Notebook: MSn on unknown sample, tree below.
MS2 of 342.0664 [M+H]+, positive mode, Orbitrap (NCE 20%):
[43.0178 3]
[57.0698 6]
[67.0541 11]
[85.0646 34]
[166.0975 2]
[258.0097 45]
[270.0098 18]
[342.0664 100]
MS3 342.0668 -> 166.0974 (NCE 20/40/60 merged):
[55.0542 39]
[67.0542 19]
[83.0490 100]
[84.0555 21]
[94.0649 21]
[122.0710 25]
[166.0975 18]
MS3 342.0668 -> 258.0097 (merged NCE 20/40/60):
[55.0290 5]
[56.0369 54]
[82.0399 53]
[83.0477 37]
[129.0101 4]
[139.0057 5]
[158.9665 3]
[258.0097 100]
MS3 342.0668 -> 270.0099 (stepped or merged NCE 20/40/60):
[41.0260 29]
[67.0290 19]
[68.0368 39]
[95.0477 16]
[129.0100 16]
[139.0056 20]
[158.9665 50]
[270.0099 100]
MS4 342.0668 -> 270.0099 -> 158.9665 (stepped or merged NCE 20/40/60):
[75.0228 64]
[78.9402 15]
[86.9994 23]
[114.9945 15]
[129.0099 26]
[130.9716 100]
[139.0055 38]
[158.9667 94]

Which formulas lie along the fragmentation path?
C14H17ClN3O3S+ -(C6H5ClO2S)-> C8H12N3O+
C14H17ClN3O3S+ -(C5H8O)-> C9H9ClN3O2S+
C14H17ClN3O3S+ -(C4H8O)-> C10H9ClN3O2S+ -(C4H5N3O)-> C6H4ClOS+
Q: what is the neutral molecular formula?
C14H16ClN3O3S
SMILES:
O=S(=O)(Nc1cnn(C2CCOCC2)c1)c1cccc(Cl)c1
